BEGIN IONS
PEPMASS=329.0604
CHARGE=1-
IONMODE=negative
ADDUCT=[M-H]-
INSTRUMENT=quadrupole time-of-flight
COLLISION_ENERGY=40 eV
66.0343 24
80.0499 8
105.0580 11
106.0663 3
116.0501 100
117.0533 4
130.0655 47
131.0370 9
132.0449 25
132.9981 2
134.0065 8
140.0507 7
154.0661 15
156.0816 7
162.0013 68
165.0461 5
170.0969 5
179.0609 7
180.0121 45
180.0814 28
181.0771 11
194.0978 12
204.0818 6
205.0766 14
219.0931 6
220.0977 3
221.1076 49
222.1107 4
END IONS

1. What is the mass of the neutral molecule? 330.0674
2. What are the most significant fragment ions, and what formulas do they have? 180.0121 C8H6NO2S-; 162.0013 C8H4NOS-; 132.0449 C8H6NO-; 116.0501 C8H6N-; 105.0580 C7H7N-
3. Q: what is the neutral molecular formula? C16H14N2O4S
4. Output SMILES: N(c1cccc(CC(=O)O)c1)S(=O)(=O)c1ccc(C#N)cc1C
5. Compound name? 2-[3-(4-cyano-2-methylbenzenesulfonamido)phenyl]acetic acid
